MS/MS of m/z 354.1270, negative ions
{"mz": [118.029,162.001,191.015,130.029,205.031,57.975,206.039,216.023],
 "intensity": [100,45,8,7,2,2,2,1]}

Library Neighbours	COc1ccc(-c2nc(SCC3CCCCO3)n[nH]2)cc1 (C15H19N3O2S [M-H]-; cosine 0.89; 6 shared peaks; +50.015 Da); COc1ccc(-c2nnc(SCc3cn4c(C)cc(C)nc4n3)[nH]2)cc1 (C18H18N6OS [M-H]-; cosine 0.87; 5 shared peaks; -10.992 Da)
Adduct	[M-H]-
Neutral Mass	355.1354
Candidate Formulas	C11H25N5O4S2 (-1.5 ppm), C11H17N9O5 (-2.8 ppm), C19H21N3O2S (-3.3 ppm), C11H19F6N3O3 (+3.4 ppm); 39 CHNOPSFCl formulas within 5 ppm
Formula	C19H21N3O2S
Groups	methoxy, thioether, benzene ring
Smiles	COc1ccc(-c2nc(SCC(Cc3ccccc3)OC)n[nH]2)cc1
Instrument	Orbitrap ID-X
Collision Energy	NCE 60%
